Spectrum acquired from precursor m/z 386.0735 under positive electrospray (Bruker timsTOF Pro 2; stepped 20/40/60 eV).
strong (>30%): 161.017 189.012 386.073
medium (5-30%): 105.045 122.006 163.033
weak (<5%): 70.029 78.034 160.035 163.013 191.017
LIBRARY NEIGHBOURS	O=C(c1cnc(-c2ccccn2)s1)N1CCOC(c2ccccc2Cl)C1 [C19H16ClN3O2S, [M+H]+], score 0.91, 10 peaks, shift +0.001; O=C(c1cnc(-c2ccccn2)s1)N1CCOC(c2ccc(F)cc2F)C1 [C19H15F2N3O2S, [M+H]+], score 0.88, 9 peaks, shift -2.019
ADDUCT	[M+H]+
NEUTRAL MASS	385.0652
FORMULA	C19H16ClN3O2S
SMILES	O=C(c1cnc(-c2ccccn2)s1)N1CCOC(c2cccc(Cl)c2)C1
